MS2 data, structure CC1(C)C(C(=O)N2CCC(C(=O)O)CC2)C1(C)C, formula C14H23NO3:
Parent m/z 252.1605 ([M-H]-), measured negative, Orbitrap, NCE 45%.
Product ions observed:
30-100%: 128.071 [C6H10NO2-]
5-30%: 41.998 [CNO-]; 123.081 [C8H11O-]; 140.107 [C8H14NO-]; 208.170 [C13H22NO-]; 252.160 [C14H22NO3-]
0-5%: 166.123 [C10H16NO-]
